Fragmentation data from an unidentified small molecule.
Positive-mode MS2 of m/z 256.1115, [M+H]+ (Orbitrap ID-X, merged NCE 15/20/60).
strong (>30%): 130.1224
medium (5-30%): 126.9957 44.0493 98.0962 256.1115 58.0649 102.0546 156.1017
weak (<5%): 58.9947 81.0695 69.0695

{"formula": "C11H17N3O2S", "smiles": "COC1CCCN(C(=O)Nc2nccs2)CC1"}
